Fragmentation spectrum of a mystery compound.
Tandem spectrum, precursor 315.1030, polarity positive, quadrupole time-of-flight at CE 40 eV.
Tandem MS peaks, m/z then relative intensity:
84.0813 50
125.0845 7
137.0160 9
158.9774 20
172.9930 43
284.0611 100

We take [M+H]+, so the intact neutral weighs 315.1030 - 1.0073 = 314.0957 Da.
Formula: C15H20Cl2N2O, +1.4 ppm, RDBE 6 (one of 63 candidates at 10 ppm).
With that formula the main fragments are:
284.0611 C14H16Cl2NO+, loss of methylamine (CH5N)
172.9930 C8H7Cl2+, loss of C7H14N2O
158.9774 C7H5Cl2+, loss of C8H16N2O
137.0160 C8H6Cl+, loss of C7H15ClN2O
125.0845 C7H11NO+, loss of C8H10Cl2N
84.0813 C5H10N+, loss of C10H11Cl2NO
Explained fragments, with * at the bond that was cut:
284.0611 *CC1CCCN1C(=O)CCc1cccc(Cl)c1Cl
172.9930 *CCc1cccc(Cl)c1Cl
158.9774 *Cc1cccc(Cl)c1Cl
Spectrum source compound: CNCC1CCCN1C(=O)CCc1cccc(Cl)c1Cl, C15H20Cl2N2O.
Why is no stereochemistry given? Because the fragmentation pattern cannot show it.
